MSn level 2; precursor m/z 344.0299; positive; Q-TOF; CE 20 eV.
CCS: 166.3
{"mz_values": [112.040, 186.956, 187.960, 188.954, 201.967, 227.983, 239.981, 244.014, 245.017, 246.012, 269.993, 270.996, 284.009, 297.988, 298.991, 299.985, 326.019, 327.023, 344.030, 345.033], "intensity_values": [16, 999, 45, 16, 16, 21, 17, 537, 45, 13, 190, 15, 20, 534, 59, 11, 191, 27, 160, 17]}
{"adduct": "[M+H]+", "neutral_mass": "343.0219", "precursor_ion": "C14H16BrFNO3+", "fragments": "297.988 C12H10BrFNO2+, 244.014 C10H12BrFN+, 186.956 C7H5BrF+", "formula": "C14H15BrFNO3", "rdbe": "7", "groups": "carboxylic acid; amide; benzene ring; aryl fluoride; aryl bromide", "smiles": "CC(C(=O)O)C(=O)N(Cc1cc(Br)ccc1F)C1CC1"}
